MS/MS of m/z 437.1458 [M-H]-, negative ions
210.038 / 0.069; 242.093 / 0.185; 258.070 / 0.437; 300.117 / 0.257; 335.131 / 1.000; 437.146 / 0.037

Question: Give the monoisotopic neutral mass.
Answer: 438.1526
Question: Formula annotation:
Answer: C23H23FN4O2S
Question: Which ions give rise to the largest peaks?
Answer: 300.117 C16H18N3OS-, 258.070 C13H12N3OS-
Question: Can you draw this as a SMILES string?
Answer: CCC(SC1=Nc2ccccc2C2=NC(C(C)C)C(=O)N12)C(=O)Nc1ccc(F)cc1
Question: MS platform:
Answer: Orbitrap ID-X
Question: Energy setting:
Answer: NCE 15
